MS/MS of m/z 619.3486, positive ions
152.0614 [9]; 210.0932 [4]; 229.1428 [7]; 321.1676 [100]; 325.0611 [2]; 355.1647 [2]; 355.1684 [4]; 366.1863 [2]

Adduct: [2M+Na]+
Formula: C17H22N4O
Smiles: CCCC(=O)N1CCC(c2nc(-c3ccccc3)n[nH]2)CC1
Instrument: Bruker timsTOF Pro 2
Collision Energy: 20/40/60 eV combined
Ccs: 243.5
